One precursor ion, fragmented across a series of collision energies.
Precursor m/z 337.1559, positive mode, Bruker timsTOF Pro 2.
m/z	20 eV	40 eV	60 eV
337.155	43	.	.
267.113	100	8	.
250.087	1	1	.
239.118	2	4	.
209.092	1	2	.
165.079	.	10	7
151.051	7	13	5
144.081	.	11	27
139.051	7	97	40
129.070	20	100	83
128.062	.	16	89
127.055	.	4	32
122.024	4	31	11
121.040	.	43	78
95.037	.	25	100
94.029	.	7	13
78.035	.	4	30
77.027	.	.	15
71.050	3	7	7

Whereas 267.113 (C16H15N2O2+) is the most intense fragment under gentle conditions, 95.037 (C5H5NO+) prevails under harsh ones.
How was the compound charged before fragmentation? [M+H]+
Top-ranked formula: C20H20N2O3
Top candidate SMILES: O=C(NC1C2Cc3ccccc3C21)c1ccnc(OC2CCOC2)c1
